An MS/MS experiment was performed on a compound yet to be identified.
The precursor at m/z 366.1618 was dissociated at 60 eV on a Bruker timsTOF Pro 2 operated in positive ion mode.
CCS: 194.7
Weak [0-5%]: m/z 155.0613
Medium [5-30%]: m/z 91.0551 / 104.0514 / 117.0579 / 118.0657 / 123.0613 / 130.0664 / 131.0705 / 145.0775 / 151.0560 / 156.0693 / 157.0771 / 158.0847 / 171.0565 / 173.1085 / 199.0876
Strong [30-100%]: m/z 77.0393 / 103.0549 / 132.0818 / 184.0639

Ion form [M+H]+; neutral M computed as 366.1618 - 1.0073 = 365.1545.
Of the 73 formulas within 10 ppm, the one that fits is C21H20FN3O2 (+1.6 ppm, RDBE 13).
Annotated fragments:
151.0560 C9H8FO+, loss of C12H13N3O
123.0613 C8H8F+, loss of C13H13N3O2
Annotated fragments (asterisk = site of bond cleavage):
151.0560 *C1CCOc2c(F)cccc21
The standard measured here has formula C21H20FN3O2 and structure CCc1c(C(=O)NC2CCOc3c(F)cccc32)cnn1-c1ccccc1.
